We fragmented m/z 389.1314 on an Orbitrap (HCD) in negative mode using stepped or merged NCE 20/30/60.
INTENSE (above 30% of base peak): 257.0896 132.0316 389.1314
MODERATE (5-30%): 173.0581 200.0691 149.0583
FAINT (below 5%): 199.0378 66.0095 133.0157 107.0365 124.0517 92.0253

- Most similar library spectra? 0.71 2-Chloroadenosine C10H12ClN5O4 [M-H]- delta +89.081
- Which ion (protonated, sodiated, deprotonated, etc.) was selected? [M-H]-
- Computed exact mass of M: 390.1400
- Candidate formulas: C10H27ClN8O2S2 (0.0 ppm), C13H28FN2O6PS (-0.8 ppm), C13H26ClF2N4O3P (-3.2 ppm), C15H18N8O5 (-3.4 ppm), C15H30Cl2FN2O2P (-4.9 ppm); 72 CHNOPSFCl formulas within 5 ppm
- Neutral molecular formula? C15H18N8O5
- Assign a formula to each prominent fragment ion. 200.0691 C8H6N7-, 132.0316 C5H2N5-
- Structural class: Nucleosides, nucleotides, and analogues > Purine nucleosides
- What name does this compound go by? Regadenoson
- SMILES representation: OC1C(CO)OC(n2cnc3c(N)nc(-n4cc(C(=O)NC)cn4)nc32)C1O
